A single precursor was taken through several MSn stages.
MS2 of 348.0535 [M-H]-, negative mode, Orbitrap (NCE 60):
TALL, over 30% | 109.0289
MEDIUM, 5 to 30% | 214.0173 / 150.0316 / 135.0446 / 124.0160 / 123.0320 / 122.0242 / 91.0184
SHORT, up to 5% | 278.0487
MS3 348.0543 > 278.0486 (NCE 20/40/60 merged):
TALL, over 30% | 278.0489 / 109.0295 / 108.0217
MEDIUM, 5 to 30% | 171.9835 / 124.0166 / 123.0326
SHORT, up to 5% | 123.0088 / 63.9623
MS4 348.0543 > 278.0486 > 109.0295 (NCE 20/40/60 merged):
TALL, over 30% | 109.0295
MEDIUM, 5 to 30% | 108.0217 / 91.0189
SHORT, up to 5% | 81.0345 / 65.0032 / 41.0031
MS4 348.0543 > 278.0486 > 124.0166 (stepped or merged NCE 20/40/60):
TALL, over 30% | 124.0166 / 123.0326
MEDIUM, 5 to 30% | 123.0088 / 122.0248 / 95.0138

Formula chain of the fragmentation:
C16H14NO6S- -(C3H2O2)-> C13H12NO4S- -(C7H7NO2S)-> C6H5O2-
{"formula": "C16H15NO6S", "smiles": "O=C(O)c1ccc(CNS(=O)(=O)c2ccc3c(c2)OCCO3)cc1"}
